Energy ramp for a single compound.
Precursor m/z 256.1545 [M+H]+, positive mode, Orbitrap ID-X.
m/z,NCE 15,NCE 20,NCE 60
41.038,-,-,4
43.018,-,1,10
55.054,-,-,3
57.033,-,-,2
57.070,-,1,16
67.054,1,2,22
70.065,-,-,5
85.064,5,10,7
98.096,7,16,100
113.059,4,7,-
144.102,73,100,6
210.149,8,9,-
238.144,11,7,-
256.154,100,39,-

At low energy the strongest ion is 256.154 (C13H22NO4+), but at high energy 98.096 (C6H12N+) outgrows it.
fragments	238.144 C13H20NO3+, 144.102 C7H14NO2+, 98.096 C6H12N+, 85.064 C5H9O+, 67.054 C5H7+, 57.070 C4H9+, 43.018 C2H3O+
formula	C13H21NO4
smiles	CC1CCCN(C(=O)C2CCCOC2)C1C(=O)O
